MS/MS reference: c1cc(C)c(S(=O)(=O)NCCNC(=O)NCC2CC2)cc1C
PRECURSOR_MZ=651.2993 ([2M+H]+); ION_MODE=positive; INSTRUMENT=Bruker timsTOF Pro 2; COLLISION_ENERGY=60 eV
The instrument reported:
m 5-30%: 123.023,153.037,182.064,214.070
s 30-100%: 105.071,212.075
